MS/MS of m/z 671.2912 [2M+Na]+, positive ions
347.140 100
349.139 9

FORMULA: C16H24N2O3S
INSTRUMENT: Bruker timsTOF Pro 2
COLLISION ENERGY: 40 eV
CCS: 261.4
